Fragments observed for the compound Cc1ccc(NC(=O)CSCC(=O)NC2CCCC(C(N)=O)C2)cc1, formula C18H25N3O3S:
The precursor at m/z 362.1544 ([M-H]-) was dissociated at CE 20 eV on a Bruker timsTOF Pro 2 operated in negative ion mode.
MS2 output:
96.009[0.15],
106.065[0.03] [C7H8N-],
124.078[0.03] [C7H10NO-],
144.045[0.02],
148.077[0.05] [C9H10NO-],
178.033[0.13] [C9H8NOS-],
213.070[1.00] [C9H13N2O2S-],
255.082[0.05] [C11H15N2O3S-],
310.156[0.03],
328.167[0.33],
362.155[0.38] [C18H24N3O3S-]
CCS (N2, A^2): 185.0
